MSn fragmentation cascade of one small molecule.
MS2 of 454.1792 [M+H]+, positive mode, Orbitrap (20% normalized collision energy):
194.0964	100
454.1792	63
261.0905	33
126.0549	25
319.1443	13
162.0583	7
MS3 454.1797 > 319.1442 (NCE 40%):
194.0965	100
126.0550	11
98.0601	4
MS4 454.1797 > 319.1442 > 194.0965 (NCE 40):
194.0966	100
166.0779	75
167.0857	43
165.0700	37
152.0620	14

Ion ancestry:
C24H28N3O4S+ -(C4H9NO2S)-> C20H19N2O2+ -(C6H7NO2)-> C14H12N+
- Formula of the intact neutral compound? C24H27N3O4S
- SMILES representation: O=C(NCCN1CCS(=O)(=O)CC1)C1CC(=O)N(c2ccc3c(c2)Cc2ccccc2-3)C1
